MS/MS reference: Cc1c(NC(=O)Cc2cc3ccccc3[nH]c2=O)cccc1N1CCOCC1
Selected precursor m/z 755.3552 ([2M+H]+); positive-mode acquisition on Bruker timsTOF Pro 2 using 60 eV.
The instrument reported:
186.056:100 158.059:37 193.134:32 187.054:12 149.107:2 176.105:2
Collision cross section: 254.0
